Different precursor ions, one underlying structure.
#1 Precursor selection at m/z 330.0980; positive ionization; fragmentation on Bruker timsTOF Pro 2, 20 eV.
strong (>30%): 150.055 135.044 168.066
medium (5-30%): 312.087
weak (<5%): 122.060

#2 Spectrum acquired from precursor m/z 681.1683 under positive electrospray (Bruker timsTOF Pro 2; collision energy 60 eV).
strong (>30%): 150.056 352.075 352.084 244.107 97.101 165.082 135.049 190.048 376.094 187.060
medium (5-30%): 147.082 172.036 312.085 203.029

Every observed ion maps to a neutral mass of 329.0907 from 330.0980 as [M+H]+; 329.0895 from 681.1683 as [2M+Na]+.
What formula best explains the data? C17H15NO6. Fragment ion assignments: from the [M+H]+ precursor, 312.087 C17H14NO5+; 168.066 C8H10NO3+; 150.055 C8H8NO2+; 135.044 C8H7O2+; 122.060 C7H8NO+. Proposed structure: COc1ccc(NC(=O)Cc2ccc3c(c2)OCO3)c(C(=O)O)c1. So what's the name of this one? 2-[2-(1,3-dioxaindan-5-yl)acetamido]-5-methoxybenzoic acid.
